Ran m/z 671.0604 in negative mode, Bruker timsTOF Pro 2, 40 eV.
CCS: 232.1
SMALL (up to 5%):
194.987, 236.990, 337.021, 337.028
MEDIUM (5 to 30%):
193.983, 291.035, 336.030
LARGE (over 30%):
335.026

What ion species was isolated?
[2M-H]-
Molecule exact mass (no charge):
336.0335
Formula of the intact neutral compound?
C15H13ClN2O3S
What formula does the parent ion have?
C30H25Cl2N4O6S2-
